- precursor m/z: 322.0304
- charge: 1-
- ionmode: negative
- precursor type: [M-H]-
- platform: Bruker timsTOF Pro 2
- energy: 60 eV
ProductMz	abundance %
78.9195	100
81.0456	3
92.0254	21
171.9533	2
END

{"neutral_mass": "323.0382", "formula": "C12H14BrN5O", "diagnostic_ions": "78.9195 = bromide", "smiles": "Cn1nccc1C1OCCC1Nc1ncncc1Br"}
